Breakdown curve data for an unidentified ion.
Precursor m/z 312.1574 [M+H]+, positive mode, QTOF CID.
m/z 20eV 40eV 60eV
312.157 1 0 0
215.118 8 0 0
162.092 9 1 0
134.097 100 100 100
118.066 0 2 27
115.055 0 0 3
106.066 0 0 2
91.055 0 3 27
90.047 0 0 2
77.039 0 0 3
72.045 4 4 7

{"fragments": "134.097 C9H12N+, 118.066 C8H8N+, 91.055 C7H7+", "formula": "C15H17N7O", "smiles": "CN(C)C(=O)C(c1ccccc1)n1cc(Cn2cncn2)nn1"}
